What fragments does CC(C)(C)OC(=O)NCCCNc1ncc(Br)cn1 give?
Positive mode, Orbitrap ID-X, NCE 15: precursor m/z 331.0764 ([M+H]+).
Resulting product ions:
213.9976 (92) C7H9BrN3+; 231.0240 (80) C7H12BrN4+; 275.0140 (100) C8H12BrN4O2+; 331.0765 (4) C12H20BrN4O2+
